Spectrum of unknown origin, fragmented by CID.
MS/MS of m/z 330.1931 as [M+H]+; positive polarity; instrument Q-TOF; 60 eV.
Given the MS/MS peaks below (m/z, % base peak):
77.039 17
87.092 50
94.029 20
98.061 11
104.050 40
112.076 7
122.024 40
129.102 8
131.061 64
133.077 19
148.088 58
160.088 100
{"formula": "C17H23N5O2", "groups": "amide, aniline nitrogen, nitrile, pyridine, piperazine", "smiles": "CC(=O)N1CCN(C(=O)CCNc2nc(C)cc(C)c2C#N)CC1", "name": "2-{[3-(4-acetylpiperazin-1-yl)-3-oxopropyl]amino}-4,6-dimethylpyridine-3-carbonitrile"}
